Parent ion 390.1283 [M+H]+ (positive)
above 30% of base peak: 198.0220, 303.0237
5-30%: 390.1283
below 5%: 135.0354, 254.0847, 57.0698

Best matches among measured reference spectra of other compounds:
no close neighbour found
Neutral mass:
389.1209
So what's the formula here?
C19H20FN3O3S
Any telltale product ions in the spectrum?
57.0698 = butyl cation
rdbe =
11
Structure, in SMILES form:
CCCCN(C)S(=O)(=O)c1ccccc1-c1nc(-c2ccc(F)cc2)no1
Record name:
N-BUTYL-2-[3-(4-FLUOROPHENYL)-1,2,4-OXADIAZOL-5-YL]-N-METHYLBENZENE-1-SULFONAMIDE
Instrument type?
Orbitrap ID-X
Which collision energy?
NCE 20%
